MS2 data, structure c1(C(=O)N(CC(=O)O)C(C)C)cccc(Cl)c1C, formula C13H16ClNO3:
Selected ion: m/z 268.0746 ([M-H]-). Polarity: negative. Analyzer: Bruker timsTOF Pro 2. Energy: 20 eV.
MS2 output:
125.0164;34
181.0299;63
182.0378;16
188.1080;9
196.0899;14
222.0688;25
224.0847;100
268.0743;49
CCS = 162.5
